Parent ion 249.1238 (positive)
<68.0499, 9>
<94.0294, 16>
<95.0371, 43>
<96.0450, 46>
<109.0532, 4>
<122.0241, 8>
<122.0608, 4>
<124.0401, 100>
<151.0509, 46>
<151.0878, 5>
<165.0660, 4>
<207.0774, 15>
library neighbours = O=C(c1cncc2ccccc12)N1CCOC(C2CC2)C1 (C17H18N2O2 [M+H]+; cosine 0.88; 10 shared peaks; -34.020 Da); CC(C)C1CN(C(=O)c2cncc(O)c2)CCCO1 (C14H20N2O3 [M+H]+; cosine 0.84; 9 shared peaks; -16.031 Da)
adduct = [M+H]+
formula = C13H16N2O3
fragments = 151.0509 C7H7N2O2+; 124.0401 C6H6NO2+; 96.0450 C5H6NO+
groups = amide; pyridine; pyrrolidine
smiles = C=CCOC1CCN(C(=O)c2cncc(O)c2)C1
instrument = Bruker timsTOF Pro 2
collision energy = 40 eV
ccs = 162.8
